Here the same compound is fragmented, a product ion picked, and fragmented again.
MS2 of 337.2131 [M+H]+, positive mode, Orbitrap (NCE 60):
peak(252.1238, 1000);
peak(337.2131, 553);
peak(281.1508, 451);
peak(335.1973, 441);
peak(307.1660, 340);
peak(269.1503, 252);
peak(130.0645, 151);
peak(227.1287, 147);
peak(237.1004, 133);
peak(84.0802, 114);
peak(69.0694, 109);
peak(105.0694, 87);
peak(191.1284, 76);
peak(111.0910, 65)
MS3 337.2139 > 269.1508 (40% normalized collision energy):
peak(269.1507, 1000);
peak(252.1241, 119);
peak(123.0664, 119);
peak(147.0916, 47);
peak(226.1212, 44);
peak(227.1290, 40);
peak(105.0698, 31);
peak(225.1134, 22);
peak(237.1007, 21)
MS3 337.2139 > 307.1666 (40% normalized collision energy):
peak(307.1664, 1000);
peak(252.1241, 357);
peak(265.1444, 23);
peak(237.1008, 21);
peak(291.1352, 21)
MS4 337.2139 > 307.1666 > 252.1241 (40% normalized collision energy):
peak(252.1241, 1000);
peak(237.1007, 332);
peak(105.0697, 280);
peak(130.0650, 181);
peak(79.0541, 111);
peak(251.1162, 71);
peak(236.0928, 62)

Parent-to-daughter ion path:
C19H25N6+ -(C5H8)-> C14H17N6+
C19H25N6+ -(C2H6)-> C17H19N6+ -(C3H5N)-> C14H14N5+
Q: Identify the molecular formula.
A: C19H24N6
Q: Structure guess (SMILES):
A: Cc1ccc(Nc2nc(N3CCCCC3)nc3c2cnn3C)c(C)c1
Q: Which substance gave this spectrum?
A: N-(2,4-dimethylphenyl)-1-methyl-6-(piperidin-1-yl)-1H-pyrazolo[3,4-d]pyrimidin-4-amine
